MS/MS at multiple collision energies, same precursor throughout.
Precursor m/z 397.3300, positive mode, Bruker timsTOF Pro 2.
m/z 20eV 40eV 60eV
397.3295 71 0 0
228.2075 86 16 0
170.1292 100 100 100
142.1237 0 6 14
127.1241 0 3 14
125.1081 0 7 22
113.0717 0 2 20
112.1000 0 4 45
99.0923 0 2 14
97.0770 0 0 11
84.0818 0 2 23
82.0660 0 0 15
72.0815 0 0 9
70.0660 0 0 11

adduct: [M+H]+
fragments: 228.2075 C12H26N3O+, 170.1292 C8H16N3O+, 142.1237 C8H16NO+, 127.1241 C7H15N2+, 125.1081 C7H13N2+, 113.0717 C5H9N2O+, 112.1000 C6H12N2+, 99.0923 C5H11N2+
formula: C20H40N6O2
smiles: N1(C(C)C)CCOC(CN2CCN(C(=O)NCC3CN(C)CCN3C)CC2)C1
